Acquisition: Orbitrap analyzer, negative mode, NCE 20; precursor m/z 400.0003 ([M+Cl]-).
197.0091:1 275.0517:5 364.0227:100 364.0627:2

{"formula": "C14H12Cl2F3N3O", "smiles": "Cc1cccc(NC(=O)Cn2nc(C(F)(F)F)c(Cl)c2C)c1Cl"}
